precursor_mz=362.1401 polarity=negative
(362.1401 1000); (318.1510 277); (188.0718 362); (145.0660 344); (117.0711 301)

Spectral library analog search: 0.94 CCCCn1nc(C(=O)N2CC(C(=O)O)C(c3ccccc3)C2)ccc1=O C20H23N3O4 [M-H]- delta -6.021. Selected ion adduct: [M-H]-. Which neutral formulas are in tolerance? C22H21NO4 (+0.9 ppm), C14H25F4NO3S (-4.8 ppm), C9H23F2N7O4S (-7.3 ppm); 79 CHNOPSFCl formulas within 10 ppm. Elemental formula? C22H21NO4. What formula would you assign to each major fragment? 318.1510 C21H20NO2-; 188.0718 C11H10NO2-; 145.0660 C10H9O-; 117.0711 C9H9-. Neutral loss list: CO2 (carbon dioxide) to 318.1510. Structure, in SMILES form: Cc1cc2cc(C(=O)N3CC(C(=O)O)C(c4ccccc4)C3)oc2cc1C. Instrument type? Bruker timsTOF Pro 2. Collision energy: 20 eV. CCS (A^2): 202.3.
